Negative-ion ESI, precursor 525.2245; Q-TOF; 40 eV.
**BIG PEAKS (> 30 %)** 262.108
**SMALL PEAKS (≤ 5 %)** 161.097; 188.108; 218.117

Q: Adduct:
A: [2M-H]-
Q: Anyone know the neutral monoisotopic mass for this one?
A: 263.1158
Q: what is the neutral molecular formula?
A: C14H17NO4
Q: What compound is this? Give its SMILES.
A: O=C(O)CNC(=O)C1(c2ccccc2)CCOCC1
